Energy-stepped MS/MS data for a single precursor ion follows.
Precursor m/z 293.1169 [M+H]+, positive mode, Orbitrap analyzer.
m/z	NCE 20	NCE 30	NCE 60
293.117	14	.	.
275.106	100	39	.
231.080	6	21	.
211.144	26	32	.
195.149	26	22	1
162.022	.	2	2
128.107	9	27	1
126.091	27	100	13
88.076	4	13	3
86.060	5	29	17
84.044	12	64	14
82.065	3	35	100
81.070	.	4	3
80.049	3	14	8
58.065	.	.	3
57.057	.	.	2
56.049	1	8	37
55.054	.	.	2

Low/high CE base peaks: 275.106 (C11H19N2O4S+) / 82.065 (C5H8N+).
1. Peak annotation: 275.106 C11H19N2O4S+, 231.080 C9H15N2O3S+, 128.107 C7H14NO+, 126.091 C7H12NO+, 88.076 C4H10NO+, 86.060 C4H8NO+, 84.044 C4H6NO+, 82.065 C5H8N+
2. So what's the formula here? C11H20N2O5S
3. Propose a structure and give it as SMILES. O=C(O)CCC1CCN(S(=O)(=O)N2CCOCC2)C1
